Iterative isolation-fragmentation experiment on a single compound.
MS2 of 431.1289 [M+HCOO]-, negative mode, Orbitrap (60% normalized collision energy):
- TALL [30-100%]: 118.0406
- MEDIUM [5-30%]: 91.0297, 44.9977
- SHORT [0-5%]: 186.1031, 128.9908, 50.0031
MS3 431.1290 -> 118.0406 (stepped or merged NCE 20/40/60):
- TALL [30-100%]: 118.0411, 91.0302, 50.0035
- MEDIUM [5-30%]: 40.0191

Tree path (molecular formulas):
C21H21ClFN4O3- -(C15H17ClFNO3)-> C6H4N3-
{"formula": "C20H20ClFN4O", "smiles": "CC(NC(=O)C1CCN(c2ccc(C#N)cn2)CC1)c1ccc(Cl)c(F)c1"}
